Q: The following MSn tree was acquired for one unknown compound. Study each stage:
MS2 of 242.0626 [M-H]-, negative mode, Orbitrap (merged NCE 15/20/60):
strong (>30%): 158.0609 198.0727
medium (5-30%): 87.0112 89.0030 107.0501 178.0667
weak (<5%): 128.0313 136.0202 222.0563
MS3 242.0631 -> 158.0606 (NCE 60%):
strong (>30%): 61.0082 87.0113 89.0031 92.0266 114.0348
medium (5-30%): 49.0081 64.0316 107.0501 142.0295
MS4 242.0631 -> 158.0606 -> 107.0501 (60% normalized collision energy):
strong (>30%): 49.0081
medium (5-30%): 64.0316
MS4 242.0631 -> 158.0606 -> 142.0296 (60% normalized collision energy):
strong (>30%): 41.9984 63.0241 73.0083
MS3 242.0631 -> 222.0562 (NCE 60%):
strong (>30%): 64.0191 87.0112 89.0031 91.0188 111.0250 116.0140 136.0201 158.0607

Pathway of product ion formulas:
C11H10F2NO3- -(CH2F2O2)-> C10H8NO- -(C3HN)-> C7H7O-
C11H10F2NO3- -(CH2F2O2)-> C10H8NO- -(CH4)-> C9H4NO-
C11H10F2NO3- -(FH)-> C11H9FNO3-
- What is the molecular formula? C11H11F2NO3
- Any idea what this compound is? 2,4-difluoro-5-(2-methylpropanamido)benzoic acid
- Top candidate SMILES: CC(C)C(=O)Nc1cc(C(=O)O)c(F)cc1F
